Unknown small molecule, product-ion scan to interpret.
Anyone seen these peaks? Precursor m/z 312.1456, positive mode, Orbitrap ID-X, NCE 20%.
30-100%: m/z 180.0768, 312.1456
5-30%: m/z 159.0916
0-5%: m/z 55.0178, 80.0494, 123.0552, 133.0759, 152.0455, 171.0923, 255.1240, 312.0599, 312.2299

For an [M+H]+ ion, the uncharged species has mass 312.1456 - 1.0073 = 311.1383 Da.
Against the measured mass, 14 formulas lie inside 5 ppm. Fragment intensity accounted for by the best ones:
C16H17N5O2 +0.3 ppm, 99%
C13H18FN5O3 -3.4 ppm, 95%
C14H22N3O3P -5.0 ppm, 97%
The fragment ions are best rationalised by C16H17N5O2 (delta +0.3 ppm, RDBE 11).
Top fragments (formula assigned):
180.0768 C8H10N3O2+, loss of C8H8N2
159.0916 C10H11N2+, loss of C6H7N3O2
133.0759 C8H9N2+, loss of C8H9N3O2
Parts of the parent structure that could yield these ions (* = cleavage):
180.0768 *C1CN(c2cc(=O)n(C)c(=O)[nH]2)C1
133.0759 *n1c(C)nc2ccccc21
It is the C16H17N5O2 compound drawn as Cc1nc2ccccc2n1C1CN(c2cc(=O)n(C)c(=O)[nH]2)C1.
